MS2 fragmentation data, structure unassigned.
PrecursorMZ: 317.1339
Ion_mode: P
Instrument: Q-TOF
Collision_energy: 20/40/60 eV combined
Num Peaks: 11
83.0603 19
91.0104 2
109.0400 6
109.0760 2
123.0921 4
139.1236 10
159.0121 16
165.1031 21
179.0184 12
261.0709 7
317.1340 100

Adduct [M+H]+ -> M = 317.1339 - 1.0073 = 316.1266 Da
Elemental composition C12H15F3N6O (+2.2 ppm, RDBE 7), picked from 52 formulas within 10 ppm.
Candidate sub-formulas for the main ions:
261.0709 C8H8F3N6O+, loss of butene (C4H8)
179.0184 C4H2F3N4O+, loss of C8H14N2
165.1031 C9H13N2O+, loss of C3H3F3N4
159.0121 C4HF2N4O+, loss of C8H15FN2
139.1236 C8H15N2+, loss of C4HF3N4O
109.0400 C5H5N2O+, loss of C7H11F3N4
83.0603 C4H7N2+, loss of C8H9F3N4O
Fragments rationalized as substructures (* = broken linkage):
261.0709 *c1cc(C(=O)Nc2nnc(C(F)(F)F)[nH]2)n(C)n1
179.0184 *C(=O)Nc1nnc(C(F)(F)F)[nH]1
165.1031 *C(=O)c1cc(C(C)(C)C)nn1C
139.1236 *c1cc(C(C)(C)C)nn1C
Candidate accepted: Cn1nc(C(C)(C)C)cc1C(=O)Nc1nnc(C(F)(F)F)[nH]1, C12H15F3N6O.
